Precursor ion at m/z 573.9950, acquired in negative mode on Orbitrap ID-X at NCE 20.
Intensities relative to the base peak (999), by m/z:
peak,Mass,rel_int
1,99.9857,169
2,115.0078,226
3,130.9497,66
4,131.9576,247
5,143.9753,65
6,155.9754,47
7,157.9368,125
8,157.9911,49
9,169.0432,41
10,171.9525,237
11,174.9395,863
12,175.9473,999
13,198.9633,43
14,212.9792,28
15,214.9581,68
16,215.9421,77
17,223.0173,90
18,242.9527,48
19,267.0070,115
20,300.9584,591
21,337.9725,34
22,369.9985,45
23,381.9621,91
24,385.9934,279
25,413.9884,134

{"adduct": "[M-H]-", "neutral_mass": "575.0021", "formula": "C17H17N7O8S4", "class": "Lactams / Beta lactams", "smiles": "COC1(NC(=O)C2SC(=C(C(N)=O)C(=O)O)S2)C(=O)N2C(C(=O)O)=C(CSc3nnnn3C)CSC21", "name": "cefotetan"}
